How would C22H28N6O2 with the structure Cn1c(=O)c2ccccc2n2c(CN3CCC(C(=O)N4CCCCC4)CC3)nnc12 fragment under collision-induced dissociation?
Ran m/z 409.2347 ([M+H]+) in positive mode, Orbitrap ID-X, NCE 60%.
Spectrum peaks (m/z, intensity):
98.096 | 100 = C6H12N+
209.165 | 94 = C12H21N2O+
126.091 | 59 = C7H12NO+
166.123 | 43 = C10H16NO+
112.076 | 19 = C6H10NO+
96.081 | 17 = C6H10N+
124.076 | 13 = C7H10NO+
70.065 | 11 = C4H8N+
84.081 | 10 = C5H10N+
69.070 | 7 = C5H9+
140.107 | 7 = C8H14NO+
86.096 | 6 = C5H12N+
58.065 | 4 = C3H8N+
